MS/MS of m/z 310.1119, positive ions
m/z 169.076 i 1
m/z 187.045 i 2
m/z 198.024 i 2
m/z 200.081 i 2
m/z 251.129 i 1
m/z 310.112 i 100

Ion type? [M+H]+. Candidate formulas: C8H16F5N5S (-0.1 ppm), C16H15N5S (-0.6 ppm), C8H19N7O2S2 (+1.5 ppm), C17H21Cl2N (-1.6 ppm), C10H17ClF5N3 (+4.9 ppm); 21 CHNOPSFCl formulas within 5 ppm. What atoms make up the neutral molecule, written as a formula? C16H15N5S. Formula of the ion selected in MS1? C16H16N5S+. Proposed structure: Cc1cc(-c2nn3c(C(C)C)nnc3s2)c2ccccc2n1. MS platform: Orbitrap ID-X. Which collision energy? NCE 20%.
